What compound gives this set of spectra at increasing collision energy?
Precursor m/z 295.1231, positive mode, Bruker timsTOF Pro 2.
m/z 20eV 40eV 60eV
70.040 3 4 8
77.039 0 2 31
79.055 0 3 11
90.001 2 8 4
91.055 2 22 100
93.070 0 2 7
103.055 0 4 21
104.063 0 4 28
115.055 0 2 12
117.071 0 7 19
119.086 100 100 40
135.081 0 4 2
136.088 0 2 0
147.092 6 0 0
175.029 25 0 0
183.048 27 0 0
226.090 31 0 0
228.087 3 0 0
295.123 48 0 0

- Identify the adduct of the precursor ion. [M+H]+
- Molecular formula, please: C13H18N4O2S
- Please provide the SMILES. Cc1cc(C)c(S(=O)(=O)NCCn2cncn2)c(C)c1
